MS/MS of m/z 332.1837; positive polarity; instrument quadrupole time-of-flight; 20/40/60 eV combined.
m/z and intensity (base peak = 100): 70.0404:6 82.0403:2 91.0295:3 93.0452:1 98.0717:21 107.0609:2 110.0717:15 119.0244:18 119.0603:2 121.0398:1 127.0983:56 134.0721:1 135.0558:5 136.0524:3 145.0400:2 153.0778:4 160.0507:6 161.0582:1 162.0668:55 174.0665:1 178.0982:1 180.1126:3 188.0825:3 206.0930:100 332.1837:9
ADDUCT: [M+H]+
FORMULA: C15H21N7O2
SMILES: c1(CNC(=O)Nc2ccc(N3CCOCC3)nc2)nncn1CC
NAME: 3-[(4-ethyl-4H-1,2,4-triazol-3-yl)methyl]-1-[6-(morpholin-4-yl)pyridin-3-yl]urea
